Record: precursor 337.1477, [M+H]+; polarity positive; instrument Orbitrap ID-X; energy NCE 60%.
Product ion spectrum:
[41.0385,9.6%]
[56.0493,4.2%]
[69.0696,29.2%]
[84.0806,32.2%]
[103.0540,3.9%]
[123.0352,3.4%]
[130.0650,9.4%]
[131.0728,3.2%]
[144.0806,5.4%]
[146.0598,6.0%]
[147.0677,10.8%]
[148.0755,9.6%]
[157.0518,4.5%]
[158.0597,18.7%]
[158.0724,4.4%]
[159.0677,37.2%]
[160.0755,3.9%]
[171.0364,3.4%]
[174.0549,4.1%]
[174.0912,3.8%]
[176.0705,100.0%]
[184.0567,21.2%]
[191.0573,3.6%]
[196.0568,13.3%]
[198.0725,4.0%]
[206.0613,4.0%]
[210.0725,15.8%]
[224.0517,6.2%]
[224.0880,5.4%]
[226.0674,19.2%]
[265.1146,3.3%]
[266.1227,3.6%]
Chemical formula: C16H18F2N4O2. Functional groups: amide; benzene ring; piperidine. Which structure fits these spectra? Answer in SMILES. Cc1c(C(=O)N2CCCCC2)nnn1-c1ccc(OC(F)F)cc1.
